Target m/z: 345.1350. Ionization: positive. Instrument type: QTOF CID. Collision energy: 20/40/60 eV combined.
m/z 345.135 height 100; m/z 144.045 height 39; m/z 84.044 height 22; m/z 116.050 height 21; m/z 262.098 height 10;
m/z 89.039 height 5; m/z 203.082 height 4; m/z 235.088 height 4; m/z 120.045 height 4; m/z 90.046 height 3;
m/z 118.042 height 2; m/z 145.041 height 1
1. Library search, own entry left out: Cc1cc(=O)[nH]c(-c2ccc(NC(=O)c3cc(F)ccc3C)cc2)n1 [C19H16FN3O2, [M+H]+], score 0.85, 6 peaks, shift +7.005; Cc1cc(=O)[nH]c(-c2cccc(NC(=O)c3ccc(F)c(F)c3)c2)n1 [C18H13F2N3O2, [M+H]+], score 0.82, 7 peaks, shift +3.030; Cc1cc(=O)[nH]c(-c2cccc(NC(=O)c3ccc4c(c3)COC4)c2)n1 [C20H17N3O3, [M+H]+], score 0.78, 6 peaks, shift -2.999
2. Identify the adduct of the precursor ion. [M+H]+
3. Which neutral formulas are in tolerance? C13H16N10S (-0.8 ppm), C20H16N4O2 (+1.2 ppm), C15H19F3N4S (-1.5 ppm), C10H22FN4O6P (+4.7 ppm), C11H24N2O8S (+6.9 ppm); 73 CHNOPSFCl formulas within 10 ppm
4. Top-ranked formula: C20H16N4O2
5. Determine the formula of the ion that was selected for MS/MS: C20H17N4O2+
6. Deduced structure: Cc1cc(=O)[nH]c(-c2ccc(NC(=O)c3cccc(CC#N)c3)cc2)n1
